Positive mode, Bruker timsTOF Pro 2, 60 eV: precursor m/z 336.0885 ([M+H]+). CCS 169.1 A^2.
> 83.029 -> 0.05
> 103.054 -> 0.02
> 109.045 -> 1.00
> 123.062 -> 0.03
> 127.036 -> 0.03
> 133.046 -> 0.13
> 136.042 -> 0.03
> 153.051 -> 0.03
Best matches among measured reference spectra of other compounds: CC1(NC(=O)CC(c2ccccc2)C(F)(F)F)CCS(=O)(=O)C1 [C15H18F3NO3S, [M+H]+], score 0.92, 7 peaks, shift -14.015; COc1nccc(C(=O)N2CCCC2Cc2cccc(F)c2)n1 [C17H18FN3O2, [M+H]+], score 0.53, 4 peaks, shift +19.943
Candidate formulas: C14H16F3NO3S (+2.8 ppm), C8H19ClFN5O4S (-5.4 ppm), C11H14F5NO5 (+6.0 ppm), C11H20F3NO3S2 (-7.3 ppm), C20H14FNOS (+9.6 ppm); 81 CHNOPSFCl formulas within 10 ppm
Which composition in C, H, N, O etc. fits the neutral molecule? C14H16F3NO3S
RDBE: 6
Which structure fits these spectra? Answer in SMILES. O=C(CC(c1ccccc1)C(F)(F)F)NC1CCS(=O)(=O)C1
